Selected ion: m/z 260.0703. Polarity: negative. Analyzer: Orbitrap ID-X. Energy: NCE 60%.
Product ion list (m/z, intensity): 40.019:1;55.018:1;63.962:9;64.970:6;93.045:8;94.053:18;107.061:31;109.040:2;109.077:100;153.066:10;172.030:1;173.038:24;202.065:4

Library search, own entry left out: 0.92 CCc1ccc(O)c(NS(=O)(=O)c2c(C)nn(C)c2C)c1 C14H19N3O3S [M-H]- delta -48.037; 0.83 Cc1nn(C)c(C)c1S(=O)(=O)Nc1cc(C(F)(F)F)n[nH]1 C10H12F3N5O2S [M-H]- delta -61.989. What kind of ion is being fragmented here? [M-H]-. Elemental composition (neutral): C9H15N3O4S. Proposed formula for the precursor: C9H14N3O4S-. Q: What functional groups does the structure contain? carboxylic acid, sulfonamide, pyrazole. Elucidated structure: Cc1nn(C)c(C)c1S(=O)(=O)N(C)CC(=O)O.
